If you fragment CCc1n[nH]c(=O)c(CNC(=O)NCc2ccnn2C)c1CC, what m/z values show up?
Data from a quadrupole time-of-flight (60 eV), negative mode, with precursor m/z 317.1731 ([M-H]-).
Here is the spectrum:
<mzs>136.064 149.071 151.088 163.088 164.095 180.113</mzs>
<intensities>31 4 100 29 18 26</intensities>
<ann>"" "C8H9N2O-" "C8H11N2O-" "C9H11N2O-" "" "C9H14N3O-"</ann>
Ion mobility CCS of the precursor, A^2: 178.6
